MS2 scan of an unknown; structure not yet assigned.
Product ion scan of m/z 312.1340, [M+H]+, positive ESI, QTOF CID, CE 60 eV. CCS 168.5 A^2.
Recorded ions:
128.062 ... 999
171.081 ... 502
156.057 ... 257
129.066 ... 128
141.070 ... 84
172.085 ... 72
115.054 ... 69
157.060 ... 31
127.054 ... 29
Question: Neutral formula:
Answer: C17H17N3O3
Question: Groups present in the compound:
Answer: amide; methoxy; benzene ring
Question: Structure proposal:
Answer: COc1ccc2cccc(CC(=O)NC(C)c3ncon3)c2c1
